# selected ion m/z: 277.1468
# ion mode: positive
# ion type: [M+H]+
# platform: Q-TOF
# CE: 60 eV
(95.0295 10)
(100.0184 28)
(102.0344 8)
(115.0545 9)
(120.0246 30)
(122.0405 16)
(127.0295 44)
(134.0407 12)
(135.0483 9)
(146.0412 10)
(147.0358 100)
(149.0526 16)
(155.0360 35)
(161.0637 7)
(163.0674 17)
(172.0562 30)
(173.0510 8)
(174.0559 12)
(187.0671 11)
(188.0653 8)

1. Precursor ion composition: C14H18FN4O+
2. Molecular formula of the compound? C14H17FN4O
3. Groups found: amide, tertiary amine, aniline nitrogen, nitrile, benzene ring, aryl fluoride
4. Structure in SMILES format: N#Cc1c(F)cccc1N1CCCN(CC(N)=O)CC1
5. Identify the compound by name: 2-[4-(2-cyano-3-fluorophenyl)-1,4-diazepan-1-yl]acetamide
